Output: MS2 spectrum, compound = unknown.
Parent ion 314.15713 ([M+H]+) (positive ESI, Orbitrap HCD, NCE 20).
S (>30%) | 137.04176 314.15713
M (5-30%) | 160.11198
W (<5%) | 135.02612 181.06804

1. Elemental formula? C19H23NOS
2. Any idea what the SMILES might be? c1ccc(SCCOCCN2CCc3ccccc3C2)cc1
